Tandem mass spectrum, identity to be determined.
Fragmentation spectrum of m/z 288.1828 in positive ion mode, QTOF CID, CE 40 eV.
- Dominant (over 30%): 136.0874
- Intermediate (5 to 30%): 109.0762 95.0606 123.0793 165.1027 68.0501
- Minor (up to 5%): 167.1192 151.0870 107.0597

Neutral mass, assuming [M+H]+: 288.1828 - 1.0073 = 287.1755 Da.
Entry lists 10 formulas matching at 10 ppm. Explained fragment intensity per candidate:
C12H22FN5O2 -0.8 ppm, 100%
C13H26N3O2P -2.6 ppm, 100%
C15H21N5O +3.2 ppm, 100%
C12H25N5OS -8.6 ppm, 100%
Parsimony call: C15H21N5O (+3.2 ppm, RDBE 8) beats C12H22FN5O2, which covers the fragments equally but needs more heteroatom kinds.
Identify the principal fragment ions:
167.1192 C9H15N2O+, loss of C6H7N3
165.1027 C9H13N2O+, loss of C6H9N3
136.0874 C7H10N3+, loss of C8H12N2O
123.0793 C8H11O+, loss of C7H11N5
109.0762 C6H9N2+, loss of C9H13N3O
95.0606 C5H7N2+, loss of C10H15N3O
68.0501 C4H6N+, loss of C11H16N4O
Proposed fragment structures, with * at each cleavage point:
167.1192 *CC1CCOC1c1nccn1C
165.1027 *CC1CCOC1c1nccn1C
136.0874 *CN1CCn2ccnc2C1
109.0762 *CCn1ccnc1C*
Record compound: 2-[(2R,3S)-3-({5H,6H,7H,8H-imidazo[1,2-a]pyrazin-7-yl}methyl)oxolan-2-yl]-1-methyl-1H-imidazole [C15H21N5O] Cn1ccnc1C1OCCC1CN1CCn2ccnc2C1
Note: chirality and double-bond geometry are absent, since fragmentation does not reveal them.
